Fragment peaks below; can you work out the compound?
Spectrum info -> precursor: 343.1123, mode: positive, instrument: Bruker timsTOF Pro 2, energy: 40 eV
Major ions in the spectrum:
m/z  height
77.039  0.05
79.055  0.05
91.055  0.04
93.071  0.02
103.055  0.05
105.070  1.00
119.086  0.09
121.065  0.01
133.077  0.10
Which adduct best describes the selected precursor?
[M+H]+
Determine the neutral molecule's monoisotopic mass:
342.1038
Which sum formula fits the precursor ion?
C18H19N2O3S+
Annotate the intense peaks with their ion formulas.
133.077 C8H9N2+, 105.070 C8H9+, 103.055 C8H7+
Can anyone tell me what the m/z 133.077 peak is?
C8H9N2+
Which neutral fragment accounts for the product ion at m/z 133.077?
C10H10O3S
Identify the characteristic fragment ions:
91.055 = benzyl/tropylium, 77.039 = phenyl
Q: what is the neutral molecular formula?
C18H18N2O3S
RDB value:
11
Functional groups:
benzene ring
In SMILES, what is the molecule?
Cc1cccc(CS(=O)(=O)Cc2nc(-c3cccc(C)c3)no2)c1
